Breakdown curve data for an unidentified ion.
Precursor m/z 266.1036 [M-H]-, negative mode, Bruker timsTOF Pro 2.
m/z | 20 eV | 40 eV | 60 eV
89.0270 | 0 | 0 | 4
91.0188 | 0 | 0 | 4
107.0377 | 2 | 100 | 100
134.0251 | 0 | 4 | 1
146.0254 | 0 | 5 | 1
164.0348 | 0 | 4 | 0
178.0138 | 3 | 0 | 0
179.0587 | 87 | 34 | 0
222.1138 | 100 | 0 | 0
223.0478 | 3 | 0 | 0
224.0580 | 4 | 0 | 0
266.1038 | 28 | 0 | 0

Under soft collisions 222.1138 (C12H16NO3-) leads; under hard collisions 107.0377 (C6H5NO-) leads.
FRAGMENTS	222.1138 C12H16NO3-; 179.0587 C9H9NO3-; 107.0377 C6H5NO-
FORMULA	C13H17NO5
SMILES	COCC(=O)Nc1cc(C(=O)O)ccc1OC(C)C
